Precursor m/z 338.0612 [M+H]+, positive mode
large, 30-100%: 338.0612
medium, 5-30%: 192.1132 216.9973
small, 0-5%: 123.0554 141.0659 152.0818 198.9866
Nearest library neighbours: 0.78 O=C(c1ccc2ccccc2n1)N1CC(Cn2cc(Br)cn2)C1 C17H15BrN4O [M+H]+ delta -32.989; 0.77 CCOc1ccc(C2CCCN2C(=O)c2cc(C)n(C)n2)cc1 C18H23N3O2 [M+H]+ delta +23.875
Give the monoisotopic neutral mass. 337.0538
Which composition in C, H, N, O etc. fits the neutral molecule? C13H16BrN5O
What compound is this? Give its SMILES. Cc1cc(C(=O)N2CC(Cn3cc(Br)cn3)C2)nn1C
MS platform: Orbitrap ID-X
Collision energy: NCE 15%
